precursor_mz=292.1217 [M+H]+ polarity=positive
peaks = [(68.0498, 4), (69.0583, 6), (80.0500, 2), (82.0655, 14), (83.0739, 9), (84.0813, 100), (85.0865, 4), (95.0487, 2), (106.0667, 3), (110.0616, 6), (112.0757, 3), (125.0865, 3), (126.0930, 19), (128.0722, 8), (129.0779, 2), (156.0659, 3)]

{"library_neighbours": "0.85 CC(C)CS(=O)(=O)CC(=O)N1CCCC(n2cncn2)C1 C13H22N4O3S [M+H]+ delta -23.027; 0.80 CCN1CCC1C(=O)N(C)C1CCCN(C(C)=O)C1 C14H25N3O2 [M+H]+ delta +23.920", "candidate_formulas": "C12H21NO5S (+1.3 ppm), C14H23Cl2NO (-4.3 ppm), C10H18ClF4N3 (+6.5 ppm); 30 CHNOPSFCl formulas within 10 ppm", "formula": "C12H21NO5S", "smiles": "CC(C)CS(=O)(=O)CC(=O)N1CCC(C)(C(=O)O)C1", "name": "3-methyl-1-[2-(2-methylpropanesulfonyl)acetyl]pyrrolidine-3-carboxylic acid", "instrument": "Bruker timsTOF Pro 2", "collision_energy": "60 eV", "ccs": "165.2"}
